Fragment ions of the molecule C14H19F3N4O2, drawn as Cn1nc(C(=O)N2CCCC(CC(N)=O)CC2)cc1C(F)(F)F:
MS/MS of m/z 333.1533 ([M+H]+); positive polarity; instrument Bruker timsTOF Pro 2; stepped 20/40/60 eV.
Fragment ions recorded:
**Moderate [5-30%]** 272.101 [C12H13F3N3O+]	333.153 [C14H20F3N4O2+]
**Major [30-100%]** 177.028 [C6H4F3N2O+]	316.127 [C14H17F3N3O2+]
CCS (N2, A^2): 170.8
